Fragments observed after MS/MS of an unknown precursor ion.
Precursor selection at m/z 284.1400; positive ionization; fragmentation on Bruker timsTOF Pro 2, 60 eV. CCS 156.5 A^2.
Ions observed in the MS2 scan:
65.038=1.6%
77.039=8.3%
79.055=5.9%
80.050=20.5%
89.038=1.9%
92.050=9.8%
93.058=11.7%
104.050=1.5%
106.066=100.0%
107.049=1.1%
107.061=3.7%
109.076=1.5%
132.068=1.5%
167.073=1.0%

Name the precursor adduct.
[M+H]+
Top-ranked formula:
C16H17N3O2
What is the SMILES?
CC(=O)Nc1ccc(CC(=O)NCc2ccncc2)cc1
